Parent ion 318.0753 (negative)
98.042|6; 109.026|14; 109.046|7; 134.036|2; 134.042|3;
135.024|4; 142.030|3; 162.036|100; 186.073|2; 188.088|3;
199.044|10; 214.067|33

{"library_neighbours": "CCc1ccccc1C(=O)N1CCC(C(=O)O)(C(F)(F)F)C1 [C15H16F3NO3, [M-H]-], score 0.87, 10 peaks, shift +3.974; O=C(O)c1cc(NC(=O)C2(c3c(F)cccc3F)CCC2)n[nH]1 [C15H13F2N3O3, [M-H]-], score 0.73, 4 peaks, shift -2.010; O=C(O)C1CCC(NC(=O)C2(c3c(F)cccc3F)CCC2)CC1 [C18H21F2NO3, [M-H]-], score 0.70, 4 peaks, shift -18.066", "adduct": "[M-H]-", "neutral_mass": "319.0832", "candidate_formulas": "C14H13F4NO3 (-1.8 ppm), C11H14F5NO4 (-5.4 ppm), C14H16F3NO2S (-8.8 ppm); 67 CHNOPSFCl formulas within 10 ppm", "formula": "C14H13F4NO3", "fragments": "214.067 C13H9FNO-, 162.036 C9H5FNO-, 109.026 C4H4F3-", "smiles": "Cc1c(F)cccc1C(=O)N1CCC(C(=O)O)(C(F)(F)F)C1", "instrument": "Bruker timsTOF Pro 2", "collision_energy": "40 eV", "ccs": "236.8"}
